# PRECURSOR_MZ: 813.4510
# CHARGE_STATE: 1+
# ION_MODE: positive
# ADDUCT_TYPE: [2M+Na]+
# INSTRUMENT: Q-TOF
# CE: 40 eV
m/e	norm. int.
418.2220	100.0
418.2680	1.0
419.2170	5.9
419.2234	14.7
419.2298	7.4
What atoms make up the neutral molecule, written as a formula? C22H29N5O2
Major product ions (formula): 418.2220 C22H29N5NaO2+
Count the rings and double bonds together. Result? 11
